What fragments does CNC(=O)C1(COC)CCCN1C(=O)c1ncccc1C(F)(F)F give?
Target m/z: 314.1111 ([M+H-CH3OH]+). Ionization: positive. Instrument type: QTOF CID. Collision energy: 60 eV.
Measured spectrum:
- 80.0512 (int. 4)
- 83.0616 (int. 4)
- 96.0232 (int. 2)
- 98.0629 (int. 2)
- 108.0680 (int. 3)
- 126.0156 (int. 17)
- 126.0195 (int. 2)
- 140.0320 (int. 8)
- 146.0214 (int. 100)
- 147.0019 (int. 3)
- 147.0162 (int. 2)
- 188.0716 (int. 4)
- 209.0924 (int. 3)
CCS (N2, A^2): 160.7
